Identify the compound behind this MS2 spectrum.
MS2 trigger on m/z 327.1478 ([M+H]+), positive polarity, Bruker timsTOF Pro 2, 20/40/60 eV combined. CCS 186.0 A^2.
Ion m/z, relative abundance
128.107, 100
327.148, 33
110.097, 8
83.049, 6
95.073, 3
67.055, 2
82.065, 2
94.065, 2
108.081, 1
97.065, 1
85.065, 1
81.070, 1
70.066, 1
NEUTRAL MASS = 326.1397
PRECURSOR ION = C16H24ClN2O3+
FRAGMENTS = 128.107 C7H14NO+; 110.097 C7H12N+; 83.049 C5H7O+
FORMULA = C16H23ClN2O3
RDBE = 6
GROUPS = amide, alcohol, methoxy, tertiary amine, benzene ring, piperidine, aryl chloride
SMILES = COc1cc(Cl)c(C)cc1NC(=O)CN1CCC(CO)CC1
